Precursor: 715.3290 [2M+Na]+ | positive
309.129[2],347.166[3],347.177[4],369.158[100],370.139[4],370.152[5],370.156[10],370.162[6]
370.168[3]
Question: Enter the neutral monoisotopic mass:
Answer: 346.1693
Question: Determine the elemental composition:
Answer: C19H23FN2O3
Question: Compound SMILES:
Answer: C1CN(C(=O)C2CC(=O)N(c3ccc(F)cc3)C2)CCC1C1(O)CC1
Question: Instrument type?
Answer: Bruker timsTOF Pro 2
Question: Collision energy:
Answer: 40 eV
Question: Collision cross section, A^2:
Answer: 262.5
